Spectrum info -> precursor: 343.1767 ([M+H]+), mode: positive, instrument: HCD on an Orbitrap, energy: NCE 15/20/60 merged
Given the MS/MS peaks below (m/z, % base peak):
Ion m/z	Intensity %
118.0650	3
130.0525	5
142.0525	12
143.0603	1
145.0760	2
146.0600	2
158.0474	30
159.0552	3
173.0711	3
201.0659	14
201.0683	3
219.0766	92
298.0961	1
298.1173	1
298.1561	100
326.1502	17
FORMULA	C18H22N4O3
SMILES	COc1ccc(-n2ccc(C(=O)NC3(C(N)=O)CCCCC3)n2)cc1
